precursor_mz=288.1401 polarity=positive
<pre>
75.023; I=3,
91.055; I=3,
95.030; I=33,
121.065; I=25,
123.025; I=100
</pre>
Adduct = [M+H]+
Formula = C17H18FNO2
Diagnostic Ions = 121.065 = methoxybenzyl; 91.055 = benzyl/tropylium
Groups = amide, methoxy, benzene ring, aryl fluoride
Smiles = COc1ccc(CCCNC(=O)c2ccc(F)cc2)cc1
Instrument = Bruker timsTOF Pro 2
Collision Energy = 40 eV
Ccs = 160.0
